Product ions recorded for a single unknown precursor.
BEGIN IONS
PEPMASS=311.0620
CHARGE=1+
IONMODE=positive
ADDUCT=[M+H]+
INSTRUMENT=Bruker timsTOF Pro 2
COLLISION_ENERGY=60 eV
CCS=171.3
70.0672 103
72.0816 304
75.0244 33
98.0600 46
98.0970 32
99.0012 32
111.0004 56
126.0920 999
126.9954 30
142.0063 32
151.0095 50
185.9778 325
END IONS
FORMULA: C14H15ClN2O2S
SMILES: O=C(CCSc1nc2cc(Cl)ccc2o1)N1CCCC1
